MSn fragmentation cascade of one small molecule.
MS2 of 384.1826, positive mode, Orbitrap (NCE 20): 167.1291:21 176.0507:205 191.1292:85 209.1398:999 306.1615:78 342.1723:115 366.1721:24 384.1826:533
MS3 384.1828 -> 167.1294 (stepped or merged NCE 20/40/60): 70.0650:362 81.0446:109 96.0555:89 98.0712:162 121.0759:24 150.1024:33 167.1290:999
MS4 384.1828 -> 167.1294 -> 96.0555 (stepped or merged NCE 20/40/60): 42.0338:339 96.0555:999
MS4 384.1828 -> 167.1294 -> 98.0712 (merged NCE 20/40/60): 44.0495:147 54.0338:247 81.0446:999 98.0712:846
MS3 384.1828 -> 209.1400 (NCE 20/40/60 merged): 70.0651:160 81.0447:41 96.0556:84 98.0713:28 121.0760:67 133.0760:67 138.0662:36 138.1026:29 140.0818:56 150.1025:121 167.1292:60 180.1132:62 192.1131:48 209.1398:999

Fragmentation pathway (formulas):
C20H23FN5O2+ -(C12H8FNO2)-> C8H15N4+ -(C4H9N)-> C4H6N3+
C20H23FN5O2+ -(C12H8FNO2)-> C8H15N4+ -(C4H7N)-> C4H8N3+
C20H23FN5O2+ -(C10H6FNO)-> C10H17N4O+
Adduct	[M+H]+
Formula	C20H22FN5O2
Smiles	CC(=O)Nc1cn[nH]c1C1CCCN(C(=O)Cc2c[nH]c3cc(F)ccc23)C1
